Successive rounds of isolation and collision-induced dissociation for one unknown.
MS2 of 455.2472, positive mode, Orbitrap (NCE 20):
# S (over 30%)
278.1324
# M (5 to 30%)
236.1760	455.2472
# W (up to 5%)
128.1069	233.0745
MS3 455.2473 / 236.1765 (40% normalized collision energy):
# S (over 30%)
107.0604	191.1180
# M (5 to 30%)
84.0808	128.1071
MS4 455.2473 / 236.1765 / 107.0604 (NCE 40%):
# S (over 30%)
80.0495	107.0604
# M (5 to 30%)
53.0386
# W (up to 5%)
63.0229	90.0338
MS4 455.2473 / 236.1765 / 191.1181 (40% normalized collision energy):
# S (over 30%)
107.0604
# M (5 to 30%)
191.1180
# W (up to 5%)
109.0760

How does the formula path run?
C25H35N4O2S+, minus C12H13NOS gives C13H22N3O+, minus C7H15NO gives C6H7N2+
C25H35N4O2S+, minus C12H13NOS gives C13H22N3O+, minus C2H7N gives C11H15N2O+
Which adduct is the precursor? [M+H]+. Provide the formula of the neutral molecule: C25H34N4O2S. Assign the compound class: Benzene and substituted derivatives / N-phenylthioureas. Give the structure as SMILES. CN(C)CCCCC(=O)Nc1ccc(NC(=S)NC(=O)c2ccc(C(C)(C)C)cc2)cc1. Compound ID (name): Tenovin-6.
